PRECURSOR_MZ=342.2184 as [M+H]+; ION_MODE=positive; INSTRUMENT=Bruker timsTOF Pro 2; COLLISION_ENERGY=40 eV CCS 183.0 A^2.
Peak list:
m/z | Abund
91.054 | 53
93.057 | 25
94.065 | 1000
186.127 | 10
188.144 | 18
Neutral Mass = 341.2103
Precursor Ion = C20H28N3O2+
Formula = C20H27N3O2
Name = 2-(1-benzyl-3-hydroxypiperidin-3-yl)-N-[(1-methyl-1H-pyrrol-2-yl)methyl]acetamide
Smiles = Cn1cccc1CNC(=O)CC1(O)CCCN(Cc2ccccc2)C1
